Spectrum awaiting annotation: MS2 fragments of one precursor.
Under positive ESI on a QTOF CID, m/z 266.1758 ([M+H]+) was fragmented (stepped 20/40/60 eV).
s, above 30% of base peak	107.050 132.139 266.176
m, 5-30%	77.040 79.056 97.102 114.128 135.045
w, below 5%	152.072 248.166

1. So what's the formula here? C15H23NO3
2. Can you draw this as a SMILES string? CC(C)(C)CC(CO)NC(=O)Cc1ccccc1O
